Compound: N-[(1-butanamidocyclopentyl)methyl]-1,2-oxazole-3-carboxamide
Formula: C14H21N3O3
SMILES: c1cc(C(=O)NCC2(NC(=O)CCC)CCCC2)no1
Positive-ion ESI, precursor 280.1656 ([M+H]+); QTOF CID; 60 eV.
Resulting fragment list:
strong (>30%): 79.054 [C6H7+] 81.070 [C6H9+] 96.008 [C4H2NO2+]
medium (5-30%): 77.039 [C6H5+]
weak (<5%): 88.076 [C4H10NO+]
